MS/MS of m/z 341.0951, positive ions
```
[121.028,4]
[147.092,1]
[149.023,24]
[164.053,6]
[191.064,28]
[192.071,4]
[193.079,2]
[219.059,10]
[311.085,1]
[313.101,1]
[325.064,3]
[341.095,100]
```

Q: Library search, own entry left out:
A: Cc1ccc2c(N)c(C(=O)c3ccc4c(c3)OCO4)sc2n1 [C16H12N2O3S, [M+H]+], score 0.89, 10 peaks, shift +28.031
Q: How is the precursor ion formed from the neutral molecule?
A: [M+H]+
Q: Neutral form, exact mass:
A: 340.0882
Q: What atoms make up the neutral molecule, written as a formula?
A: C18H16N2O3S
Q: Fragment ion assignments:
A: 219.059 C11H11N2OS+, 191.064 C10H11N2S+, 149.023 C8H5O3+
Q: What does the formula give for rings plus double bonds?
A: 12
Q: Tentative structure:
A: Cc1nc2sc(C(=O)c3ccc4c(c3)OCO4)c(N)c2c(C)c1C
Q: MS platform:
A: Orbitrap ID-X
Q: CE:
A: merged NCE 20/60
